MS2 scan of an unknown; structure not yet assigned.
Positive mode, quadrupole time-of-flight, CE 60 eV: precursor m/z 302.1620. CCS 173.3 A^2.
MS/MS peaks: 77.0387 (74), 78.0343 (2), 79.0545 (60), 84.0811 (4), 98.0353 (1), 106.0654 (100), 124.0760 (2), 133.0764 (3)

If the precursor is [M+H]+, then M = 302.1620 - 1.0073 = 301.1547 Da.
Taking C15H19N5O2 from the 21 candidates at 10 ppm (+2.8 ppm error, RDBE 9).
Interpretation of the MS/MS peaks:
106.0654 C7H8N+, loss of C8H12N4O2
84.0811 C5H10N+, loss of C10H10N4O2; tetrahydropyridinium (piperidine type)
77.0387 C6H5+, loss of C9H15N5O2
Hence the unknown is Cc1ccc(C(=O)N2CCCCC2c2nc(=O)[nH][nH]2)nc1C, corresponding to C15H19N5O2.
